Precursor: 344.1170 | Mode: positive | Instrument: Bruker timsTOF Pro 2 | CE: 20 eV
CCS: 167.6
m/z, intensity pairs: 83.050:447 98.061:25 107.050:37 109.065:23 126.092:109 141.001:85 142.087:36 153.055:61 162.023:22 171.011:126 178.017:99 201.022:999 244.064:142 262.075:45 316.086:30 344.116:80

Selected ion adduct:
[M+H]+
Precursor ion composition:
C15H22NO6S+
Key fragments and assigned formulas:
262.075 C10H16NO5S+; 244.064 C10H14NO4S+; 201.022 C8H9O4S+; 178.017 C5H8NO4S+; 171.011 C7H7O3S+; 141.001 C6H5O2S+; 126.092 C7H12NO+; 83.050 C5H7O+
Peak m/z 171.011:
C7H7O3S+
What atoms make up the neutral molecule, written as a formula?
C15H21NO6S
Structure, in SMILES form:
COc1cccc(OC)c1S(=O)(=O)N1CCOCC12CCOC2
Library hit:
6-(2,6-dimethoxybenzenesulfonyl)-2,9-dioxa-6-azaspiro[4.5]decane
